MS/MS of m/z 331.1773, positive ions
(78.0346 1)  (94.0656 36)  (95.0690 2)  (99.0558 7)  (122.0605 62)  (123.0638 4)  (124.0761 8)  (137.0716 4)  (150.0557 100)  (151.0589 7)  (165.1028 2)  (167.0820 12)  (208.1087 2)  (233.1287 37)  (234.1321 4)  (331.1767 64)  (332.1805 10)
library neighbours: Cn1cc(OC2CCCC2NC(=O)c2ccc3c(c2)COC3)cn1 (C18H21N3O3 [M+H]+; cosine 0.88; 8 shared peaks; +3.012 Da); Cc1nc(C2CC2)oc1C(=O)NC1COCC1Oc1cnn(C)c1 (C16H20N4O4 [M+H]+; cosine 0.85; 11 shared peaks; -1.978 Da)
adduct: [M+H]+
formula: C17H22N4O3
precursor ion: C17H23N4O3+
smiles: C1CC(NC(=O)c2oc(C3CC3)nc2C)C(Oc2cnn(C)c2)C1
instrument: Bruker timsTOF Pro 2
collision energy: stepped 20/40/60 eV
ccs: 182.5
